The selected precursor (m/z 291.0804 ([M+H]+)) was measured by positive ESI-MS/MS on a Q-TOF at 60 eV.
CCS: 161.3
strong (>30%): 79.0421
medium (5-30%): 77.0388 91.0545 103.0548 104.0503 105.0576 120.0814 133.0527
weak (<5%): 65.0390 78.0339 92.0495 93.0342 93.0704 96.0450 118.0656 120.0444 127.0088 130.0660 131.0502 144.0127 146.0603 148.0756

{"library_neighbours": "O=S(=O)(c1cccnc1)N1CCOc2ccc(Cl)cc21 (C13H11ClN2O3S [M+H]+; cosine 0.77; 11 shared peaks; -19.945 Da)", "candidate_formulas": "C11H15FN2O4S (-1.8 ppm), C14H14N2O3S (+2.1 ppm), C9H15ClN6OS (+5.1 ppm); 54 CHNOPSFCl formulas within 10 ppm", "formula": "C14H14N2O3S", "diagnostic_ions": "77.0388 = phenyl", "rdbe": "9", "smiles": "CC1COc2ccccc2N1S(=O)(=O)c1cccnc1"}
